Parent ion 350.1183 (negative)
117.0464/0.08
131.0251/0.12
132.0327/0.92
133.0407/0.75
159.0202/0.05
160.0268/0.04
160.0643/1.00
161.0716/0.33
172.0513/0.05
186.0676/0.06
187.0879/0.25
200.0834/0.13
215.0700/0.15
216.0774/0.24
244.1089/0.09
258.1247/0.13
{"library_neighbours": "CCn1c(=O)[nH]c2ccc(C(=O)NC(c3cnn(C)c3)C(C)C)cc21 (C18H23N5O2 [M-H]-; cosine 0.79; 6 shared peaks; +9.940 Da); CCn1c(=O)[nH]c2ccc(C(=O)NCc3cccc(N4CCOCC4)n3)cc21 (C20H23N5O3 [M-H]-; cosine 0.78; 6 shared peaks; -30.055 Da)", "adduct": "[M-H]-", "neutral_mass": "351.1253", "candidate_formulas": "C16H21N3O4S (+0.9 ppm), C24H17NO2 (-1.0 ppm), C11H22ClN7O2S (+3.3 ppm), C20H13N7 (+6.6 ppm); 73 CHNOPSFCl formulas within 10 ppm", "formula": "C16H21N3O4S", "fragments": "216.0774 C11H10N3O2-; 161.0716 C9H9N2O-; 160.0643 C9H8N2O-; 133.0407 C7H5N2O-; 132.0327 C7H4N2O-", "groups": "amide, sulfone, benzene ring, imidazole", "smiles": "CCn1c(=O)[nH]c2ccc(C(=O)N3CC(C)S(=O)(=O)C(C)C3)cc21", "instrument": "Bruker timsTOF Pro 2", "collision_energy": "60 eV", "ccs": "185.7"}
